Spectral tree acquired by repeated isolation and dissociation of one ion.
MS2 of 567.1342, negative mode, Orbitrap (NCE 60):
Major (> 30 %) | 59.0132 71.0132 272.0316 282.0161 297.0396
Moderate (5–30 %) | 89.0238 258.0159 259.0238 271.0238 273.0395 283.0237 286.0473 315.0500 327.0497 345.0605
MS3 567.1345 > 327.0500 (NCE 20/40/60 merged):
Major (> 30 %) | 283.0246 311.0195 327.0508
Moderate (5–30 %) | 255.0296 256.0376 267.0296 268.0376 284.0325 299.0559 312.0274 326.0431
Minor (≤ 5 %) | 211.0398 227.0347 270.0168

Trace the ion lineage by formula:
C25H27O15- -(C8H16O8)-> C17H11O7-
1. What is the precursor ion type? [M-H]-
2. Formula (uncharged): C25H28O15
3. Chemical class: Organoheterocyclic compounds / Benzopyrans
4. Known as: Polygalaxanthone XI
5. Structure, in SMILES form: COc1cc2c(=O)c3c(O)c(C4OC(CO)C(O)C(O)C4OC4OCC(O)(CO)C4O)c(O)cc3oc2cc1O
6. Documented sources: Polygala tenuifolia
